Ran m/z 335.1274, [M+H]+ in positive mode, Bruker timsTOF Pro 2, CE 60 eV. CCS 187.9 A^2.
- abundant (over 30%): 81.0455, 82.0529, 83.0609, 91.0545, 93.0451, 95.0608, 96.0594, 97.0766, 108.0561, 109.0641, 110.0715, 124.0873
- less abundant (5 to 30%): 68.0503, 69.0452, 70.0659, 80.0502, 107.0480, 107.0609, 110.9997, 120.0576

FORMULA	C16H19ClN4O2
SMILES	Cn1cc(N2CCN(CCOc3ccc(Cl)cc3)CC2=O)cn1
NAME	4-[2-(4-chlorophenoxy)ethyl]-1-(1-methyl-1H-pyrazol-4-yl)piperazin-2-one
